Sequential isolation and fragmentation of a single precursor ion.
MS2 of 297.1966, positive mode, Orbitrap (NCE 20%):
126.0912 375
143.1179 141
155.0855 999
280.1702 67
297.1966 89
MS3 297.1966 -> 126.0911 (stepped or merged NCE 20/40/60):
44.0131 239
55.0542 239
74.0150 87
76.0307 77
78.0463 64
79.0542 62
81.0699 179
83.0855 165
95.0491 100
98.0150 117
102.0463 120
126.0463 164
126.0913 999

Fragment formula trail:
C19H25N2O+ -(C12H13N)-> C7H12NO+
{"adduct": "[M+H]+", "formula": "C19H24N2O", "smiles": "CC(NC(=O)C1CCCC1CN)c1cccc2ccccc12"}
